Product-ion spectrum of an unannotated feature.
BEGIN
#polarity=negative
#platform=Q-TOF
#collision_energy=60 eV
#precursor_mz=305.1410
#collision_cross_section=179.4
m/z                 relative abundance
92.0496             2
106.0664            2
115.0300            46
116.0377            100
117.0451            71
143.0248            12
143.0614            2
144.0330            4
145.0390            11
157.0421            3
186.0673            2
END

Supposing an [M-H]- ion, M works out to 305.1410 + 1.0073 = 306.1483 Da.
Mass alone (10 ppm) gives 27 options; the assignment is C18H18N4O, error +0.7 ppm, RDBE 12.
Reading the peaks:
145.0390 C8H5N2O-, loss of C10H12N2
144.0330 C8H4N2O-, loss of C10H13N2
143.0248 C8H3N2O-, loss of C10H14N2
117.0451 C7H5N2-, loss of C11H12N2O
116.0377 C7H4N2-, loss of C11H13N2O
115.0300 C7H3N2-, loss of C11H14N2O
We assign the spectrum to 1-phenyl-4-{1H-pyrrolo[2,3-b]pyridine-3-carbonyl}piperazine, formula C18H18N4O, SMILES O=C(c1c[nH]c2ncccc12)N1CCN(c2ccccc2)CC1.
